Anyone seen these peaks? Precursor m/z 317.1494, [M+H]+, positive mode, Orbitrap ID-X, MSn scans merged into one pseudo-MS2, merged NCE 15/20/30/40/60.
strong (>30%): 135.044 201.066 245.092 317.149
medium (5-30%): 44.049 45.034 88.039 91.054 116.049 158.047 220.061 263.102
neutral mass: 316.1423
formula: C17H20N2O4
precursor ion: C17H21N2O4+
groups: amide; methoxy; benzene ring
smiles: COc1ccccc1-c1cc(C(=O)N2CCOCCC2C)no1
